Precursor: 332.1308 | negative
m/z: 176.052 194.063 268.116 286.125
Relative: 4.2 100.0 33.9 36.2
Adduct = [M+HCOO]-
Formula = C17H18FNO2
Smiles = O=C(Cc1ccc(F)cc1)NCC(O)Cc1ccccc1
Instrument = Bruker timsTOF Pro 2
Collision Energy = 20 eV
Ccs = 179.7
